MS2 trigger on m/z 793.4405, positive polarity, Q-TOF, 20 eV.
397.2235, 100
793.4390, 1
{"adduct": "[2M+H]+", "formula": "C22H28N4O3"}
